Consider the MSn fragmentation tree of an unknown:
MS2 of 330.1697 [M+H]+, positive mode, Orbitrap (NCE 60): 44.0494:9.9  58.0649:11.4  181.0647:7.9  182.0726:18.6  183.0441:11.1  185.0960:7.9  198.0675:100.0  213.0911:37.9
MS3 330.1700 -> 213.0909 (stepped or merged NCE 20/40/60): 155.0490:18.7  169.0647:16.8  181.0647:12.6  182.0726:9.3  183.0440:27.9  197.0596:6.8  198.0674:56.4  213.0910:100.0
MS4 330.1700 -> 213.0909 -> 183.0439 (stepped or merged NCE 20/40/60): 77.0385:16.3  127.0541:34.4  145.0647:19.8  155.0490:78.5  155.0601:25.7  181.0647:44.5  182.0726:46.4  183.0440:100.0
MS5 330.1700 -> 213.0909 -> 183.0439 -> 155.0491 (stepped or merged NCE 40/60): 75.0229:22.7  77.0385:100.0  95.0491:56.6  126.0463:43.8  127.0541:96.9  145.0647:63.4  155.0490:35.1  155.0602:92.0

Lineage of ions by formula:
C19H24NO4+ -(C5H11NO2)-> C14H13O2+ -(C2H6)-> C12H7O2+ -(CO)-> C11H7O+
Anyone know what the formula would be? C19H23NO4
Which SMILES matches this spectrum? COc1ccc2c3c1OC1CC(OC(C)=O)C=CC31CCN(C)C2
Which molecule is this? O-Acetylgalanthamine
